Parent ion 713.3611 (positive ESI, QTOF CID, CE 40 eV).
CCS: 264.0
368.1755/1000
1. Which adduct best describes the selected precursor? [2M+Na]+
2. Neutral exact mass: 345.1853
3. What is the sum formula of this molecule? C19H24FN3O2
